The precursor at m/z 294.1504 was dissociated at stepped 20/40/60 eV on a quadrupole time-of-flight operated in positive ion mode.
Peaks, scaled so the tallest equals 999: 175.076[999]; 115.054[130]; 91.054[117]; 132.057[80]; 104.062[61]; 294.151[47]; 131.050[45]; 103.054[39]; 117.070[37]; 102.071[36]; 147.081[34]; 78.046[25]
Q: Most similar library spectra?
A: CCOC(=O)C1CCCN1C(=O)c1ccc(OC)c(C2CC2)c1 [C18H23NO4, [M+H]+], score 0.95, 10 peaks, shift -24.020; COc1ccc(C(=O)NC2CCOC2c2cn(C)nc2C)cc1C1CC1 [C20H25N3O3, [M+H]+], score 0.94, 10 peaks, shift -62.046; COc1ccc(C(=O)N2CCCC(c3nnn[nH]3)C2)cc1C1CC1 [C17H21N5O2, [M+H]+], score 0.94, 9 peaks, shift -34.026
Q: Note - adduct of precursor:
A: [M+H]+
Q: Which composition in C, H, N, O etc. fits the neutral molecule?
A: C16H20FNO3
Q: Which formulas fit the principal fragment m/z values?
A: 132.057 C9H8O+, 115.054 C9H7+, 91.054 C7H7+
Q: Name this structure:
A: [(2S,4S)-1-(3-cyclopropyl-4-methoxybenzoyl)-4-fluoropyrrolidin-2-yl]methanol
Q: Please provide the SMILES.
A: COc1ccc(C(=O)N2CC(F)CC2CO)cc1C1CC1
